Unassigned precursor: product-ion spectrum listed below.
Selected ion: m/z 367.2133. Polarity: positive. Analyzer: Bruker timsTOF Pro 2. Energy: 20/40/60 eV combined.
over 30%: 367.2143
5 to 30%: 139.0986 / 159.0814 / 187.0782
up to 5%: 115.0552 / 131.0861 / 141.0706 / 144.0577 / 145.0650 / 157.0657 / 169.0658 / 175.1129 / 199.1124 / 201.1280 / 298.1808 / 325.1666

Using [M+H]+, the arithmetic 367.2133 - 1.0073 gives 366.2060 Da for M.
42 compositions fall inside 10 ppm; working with C21H26N4O2 (+1.2 ppm; RDBE 11).
Breaking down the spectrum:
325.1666 C18H21N4O2+, loss of propene (C3H6)
199.1124 C14H15O+, loss of C7H12N4O
187.0782 C12H11O2+, loss of C9H16N4
169.0658 C12H9O+, loss of C9H18N4O
159.0814 C11H11O+, loss of C10H16N4O
157.0657 C11H9O+, loss of C10H18N4O
141.0706 C11H9+, loss of C10H18N4O2
139.0986 C6H11N4+, loss of C15H16O2
Give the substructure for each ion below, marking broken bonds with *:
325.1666 *c1ccc2c(c1)C1(CCO2)CC1C(=O)N1CCn2cnnc2C1C
199.1124 *C1CC12CCOc1ccc(C(C)C)cc12
187.0782 *C(=O)C1CC12CCOc1ccc(*)cc12
159.0814 *c1ccc2c(c1)C1(CCO2)CC1*
This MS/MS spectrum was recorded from CC(C)c1ccc2c(c1)C1(CCO2)CC1C(=O)N1CCn2cnnc2C1C, which has the formula C21H26N4O2.
